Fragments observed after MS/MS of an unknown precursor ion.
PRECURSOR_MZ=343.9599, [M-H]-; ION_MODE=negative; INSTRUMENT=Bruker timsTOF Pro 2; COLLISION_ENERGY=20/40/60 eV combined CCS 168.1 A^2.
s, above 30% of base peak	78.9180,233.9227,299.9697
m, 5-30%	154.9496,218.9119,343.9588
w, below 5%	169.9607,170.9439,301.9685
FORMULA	C12H12BrNO4S
SMILES	O=C(O)c1ccc(S(=O)(=O)NC2CC=CC2)c(Br)c1
